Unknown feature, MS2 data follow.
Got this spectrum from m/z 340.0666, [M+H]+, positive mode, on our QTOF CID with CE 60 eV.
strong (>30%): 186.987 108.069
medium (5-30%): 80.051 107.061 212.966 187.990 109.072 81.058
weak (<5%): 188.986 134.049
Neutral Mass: 339.0582
Formula: C14H18BrN3O2
Smiles: Cc1nccc(NC(=O)NC2CCOC2C2CC2)c1Br
Name: rac-1-(3-bromo-2-methylpyridin-4-yl)-3-[(2R,3S)-2-cyclopropyloxolan-3-yl]urea
